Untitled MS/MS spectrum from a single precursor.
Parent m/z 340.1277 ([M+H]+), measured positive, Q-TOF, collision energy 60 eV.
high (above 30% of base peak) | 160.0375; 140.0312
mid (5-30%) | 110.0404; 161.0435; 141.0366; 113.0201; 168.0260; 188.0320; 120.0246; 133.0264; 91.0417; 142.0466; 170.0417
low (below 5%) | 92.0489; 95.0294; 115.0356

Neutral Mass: 339.1195
Precursor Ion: C16H17F3N3O2+
Fragments: 188.0320 C8H5F3NO+, 168.0260 C8H4F2NO+, 160.0375 C7H5F3N+
Formula: C16H16F3N3O2
Smiles: Cc1cc(C2CCCN2C(=O)c2ccc(C(F)(F)F)nc2C)on1
